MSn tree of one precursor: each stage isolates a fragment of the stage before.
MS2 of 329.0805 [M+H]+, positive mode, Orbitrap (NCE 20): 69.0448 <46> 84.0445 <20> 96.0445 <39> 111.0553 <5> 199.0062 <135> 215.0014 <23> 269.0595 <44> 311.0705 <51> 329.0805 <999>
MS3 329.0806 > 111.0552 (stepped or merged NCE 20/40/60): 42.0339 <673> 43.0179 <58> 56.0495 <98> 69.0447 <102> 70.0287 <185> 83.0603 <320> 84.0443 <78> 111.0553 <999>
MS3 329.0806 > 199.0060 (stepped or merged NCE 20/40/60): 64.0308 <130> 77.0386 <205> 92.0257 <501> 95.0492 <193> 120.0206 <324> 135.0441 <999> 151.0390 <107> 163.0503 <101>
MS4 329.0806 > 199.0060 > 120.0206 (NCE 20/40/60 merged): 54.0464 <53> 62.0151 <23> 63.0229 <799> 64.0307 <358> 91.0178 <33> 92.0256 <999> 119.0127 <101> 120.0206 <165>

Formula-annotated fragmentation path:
C13H17N2O6S+ -(C8H10O5S)-> C5H7N2O+
C13H17N2O6S+ -(C5H10N2O2)-> C8H7O4S+ -(CH3O2S)-> C7H4O2+
Q: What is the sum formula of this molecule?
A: C13H16N2O6S
Q: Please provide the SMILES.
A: COc1ccc(S(=O)(=O)NC2CC(=O)N(C)C2)cc1C(=O)O
